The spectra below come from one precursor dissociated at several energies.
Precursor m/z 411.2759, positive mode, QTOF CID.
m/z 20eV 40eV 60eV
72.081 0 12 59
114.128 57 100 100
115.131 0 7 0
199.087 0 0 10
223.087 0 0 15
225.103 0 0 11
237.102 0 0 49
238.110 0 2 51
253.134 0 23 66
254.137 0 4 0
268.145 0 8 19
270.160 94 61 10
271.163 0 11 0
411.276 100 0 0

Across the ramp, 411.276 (C24H35N4O2+) is the base peak at the low end and 114.128 (C7H16N+) at the high end.
{"adduct": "[M+H]+", "formula": "C24H34N4O2", "smiles": "c1cccc(OC)c1-c1ccnc(C2CCN(C(=O)C(CCC)NC(C)C)CC2)n1"}
